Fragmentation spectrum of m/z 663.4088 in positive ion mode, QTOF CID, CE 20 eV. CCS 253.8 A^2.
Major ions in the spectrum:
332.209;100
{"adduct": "[2M+H]+", "formula": "C17H25N5O2", "rdbe": "8"}
